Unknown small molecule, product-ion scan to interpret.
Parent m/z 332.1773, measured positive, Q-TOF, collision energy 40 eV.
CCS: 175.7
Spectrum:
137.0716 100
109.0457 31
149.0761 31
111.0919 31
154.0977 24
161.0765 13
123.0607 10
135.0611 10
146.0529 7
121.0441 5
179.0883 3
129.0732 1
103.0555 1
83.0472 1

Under [M+H]+, neutral M equals 332.1773 - 1.0073 = 331.1700 Da.
Formula: C18H22FN3O2, +1.3 ppm, RDBE 9 (one of 35 candidates at 10 ppm).
Main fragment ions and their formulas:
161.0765 C11H10F+, loss of C7H13N3O2
154.0977 C7H12N3O+, loss of C11H11FO
149.0761 C10H10F+, loss of C8H13N3O2
146.0529 C10H7F+, loss of C8H16N3O2
135.0611 C9H8F+, loss of C9H15N3O2
123.0607 C8H8F+, loss of C10H15N3O2
121.0441 C8H6F+, loss of C10H17N3O2
111.0919 C6H11N2+, loss of C12H12FNO2
109.0457 C7H6F+, loss of C11H17N3O2; fluorobenzyl
Fragment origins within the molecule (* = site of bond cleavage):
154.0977 *NC(=O)c1c(C)nn(C)c1C
111.0919 *c1c(C)nn(C)c1C
These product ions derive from Cc1nn(C)c(C)c1C(=O)NC1(c2cccc(F)c2)CCOCC1, molecular formula C18H22FN3O2.
